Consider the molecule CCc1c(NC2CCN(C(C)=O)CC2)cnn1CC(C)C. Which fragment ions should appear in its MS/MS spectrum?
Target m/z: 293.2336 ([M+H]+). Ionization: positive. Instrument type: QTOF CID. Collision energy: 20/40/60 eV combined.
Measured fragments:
- [84.081, 0.48] C5H10N+
- [95.061, 0.06] C5H7N2+
- [111.079, 0.02] C7H11O+
- [112.087, 0.05] C5H10N3+
- [124.087, 0.03] C6H10N3+
- [126.092, 0.25] C7H12NO+
- [168.150, 0.13] C9H18N3+
- [180.150, 0.13] C10H18N3+
- [293.234, 1.00] C16H29N4O+
CCS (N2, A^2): 176.8
